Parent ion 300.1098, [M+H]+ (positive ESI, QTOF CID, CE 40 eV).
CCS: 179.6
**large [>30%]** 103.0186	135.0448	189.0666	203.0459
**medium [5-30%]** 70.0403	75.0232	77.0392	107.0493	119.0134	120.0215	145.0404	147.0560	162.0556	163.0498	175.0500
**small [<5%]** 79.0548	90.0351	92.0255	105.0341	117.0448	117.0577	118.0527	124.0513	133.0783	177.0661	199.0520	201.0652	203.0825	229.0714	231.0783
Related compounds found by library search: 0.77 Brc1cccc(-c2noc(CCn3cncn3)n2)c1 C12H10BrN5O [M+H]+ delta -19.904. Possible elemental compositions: C14H13N5O3 (+2.3 ppm), C14H21NO2S2 (+3.9 ppm), C11H19F2NO4S (+7.5 ppm), C14H16ClF2N3 (+8.2 ppm); 34 CHNOPSFCl formulas within 10 ppm. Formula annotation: C14H13N5O3. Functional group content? ester; methoxy; benzene ring. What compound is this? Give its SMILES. c1(C(=O)OC)ccc(-c2noc(CCn3cncn3)n2)cc1.
